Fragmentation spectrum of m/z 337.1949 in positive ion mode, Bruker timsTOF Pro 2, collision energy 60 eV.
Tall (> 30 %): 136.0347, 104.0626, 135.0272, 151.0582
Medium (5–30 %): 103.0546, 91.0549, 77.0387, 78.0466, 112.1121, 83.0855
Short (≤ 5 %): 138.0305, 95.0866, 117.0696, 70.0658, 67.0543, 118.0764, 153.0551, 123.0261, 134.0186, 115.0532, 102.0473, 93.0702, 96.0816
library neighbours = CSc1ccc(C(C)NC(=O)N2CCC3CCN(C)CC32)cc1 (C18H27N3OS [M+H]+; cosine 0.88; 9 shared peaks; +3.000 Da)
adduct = [M+H]+
candidate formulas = C18H28N2O2S (+1.4 ppm), C10H24N8O5 (+2.0 ppm), C15H26F6O (-3.5 ppm), C20H29ClO2 (+6.0 ppm), C15H30Cl2N4 (+8.5 ppm); 31 CHNOPSFCl formulas within 10 ppm
formula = C18H28N2O2S
smiles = c1cc(SC)ccc1C(C)NC(=O)N1CCCC(C)(OC)CC1
name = 4-methoxy-4-methyl-N-[(1R)-1-[4-(methylsulfanyl)phenyl]ethyl]azepane-1-carboxamide
